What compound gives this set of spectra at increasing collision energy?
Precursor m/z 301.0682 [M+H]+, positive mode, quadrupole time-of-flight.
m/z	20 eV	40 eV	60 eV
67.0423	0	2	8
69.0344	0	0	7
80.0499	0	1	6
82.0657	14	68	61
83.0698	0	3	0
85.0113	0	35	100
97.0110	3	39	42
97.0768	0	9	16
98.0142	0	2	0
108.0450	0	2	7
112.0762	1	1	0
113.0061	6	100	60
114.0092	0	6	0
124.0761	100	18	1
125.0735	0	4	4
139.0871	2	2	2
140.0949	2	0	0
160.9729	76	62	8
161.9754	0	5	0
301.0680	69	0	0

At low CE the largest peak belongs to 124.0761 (C7H10NO+); by high CE, 85.0113 (C4H5S+) is largest.
{"fragments": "160.9729 C5H5O2S2+, 124.0761 C7H10NO+, 97.0768 C5H9N2+, 97.0110 C5H5S+, 85.0113 C4H5S+, 82.0657 C5H8N+", "formula": "C12H16N2O3S2", "smiles": "Cc1ccc(S(=O)(=O)NCCc2c(C)noc2C)s1"}
